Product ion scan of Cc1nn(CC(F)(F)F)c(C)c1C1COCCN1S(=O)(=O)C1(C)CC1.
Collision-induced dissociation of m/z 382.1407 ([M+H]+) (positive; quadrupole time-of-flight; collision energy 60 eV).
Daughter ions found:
82.0650 166
107.0607 206 C6H7N2+
109.0761 389 C6H9N2+
119.0606 173 C7H7N2+
122.0713 172
123.0919 174 C7H11N2+
124.0372 209
136.0887 225
150.0529 434
150.1031 278 C8H12N3+
163.0874 167
165.0649 174
178.0713 216
179.0798 308 C7H10F3N2+
180.1141 395
190.0604 429
191.0788 237 C8H10F3N2+
204.0749 999 C8H9F3N3+
205.0900 549
206.0907 284 C8H11F3N3+
